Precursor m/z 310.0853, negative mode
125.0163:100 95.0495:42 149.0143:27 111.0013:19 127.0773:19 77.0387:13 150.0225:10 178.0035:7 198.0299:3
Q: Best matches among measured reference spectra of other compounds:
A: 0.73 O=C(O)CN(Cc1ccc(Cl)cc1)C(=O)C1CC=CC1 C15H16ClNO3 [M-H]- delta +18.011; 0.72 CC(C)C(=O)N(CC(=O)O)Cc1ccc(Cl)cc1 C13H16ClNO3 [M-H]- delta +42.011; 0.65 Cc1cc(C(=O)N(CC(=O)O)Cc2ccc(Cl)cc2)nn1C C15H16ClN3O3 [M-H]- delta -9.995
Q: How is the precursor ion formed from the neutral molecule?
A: [M-H]-
Q: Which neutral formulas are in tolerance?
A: C15H18ClNO4 (+0.5 ppm), C8H18ClN7O2S (-1.8 ppm), C17H9N7 (+2.0 ppm), C13H15ClFN5O (-7.5 ppm), C10H14N7O3P (+9.7 ppm); 49 CHNOPSFCl formulas within 10 ppm
Q: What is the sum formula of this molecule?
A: C15H18ClNO4
Q: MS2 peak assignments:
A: 127.0773 C7H11O2-, 125.0163 C7H6Cl-, 111.0013 C6H4Cl-, 95.0495 C6H7O-, 77.0387 C6H5-
Q: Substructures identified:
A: carboxylic acid, amide, methoxy, benzene ring, aryl chloride
Q: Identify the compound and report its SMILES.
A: O=C(O)CN(Cc1ccc(Cl)cc1)C(=O)C1CC(OC)C1
Q: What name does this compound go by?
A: 2-{N-[(4-chlorophenyl)methyl]-1-(3-methoxycyclobutyl)formamido}acetic acid
Q: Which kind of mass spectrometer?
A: Bruker timsTOF Pro 2
Q: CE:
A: 60 eV
Q: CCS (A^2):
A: 189.9
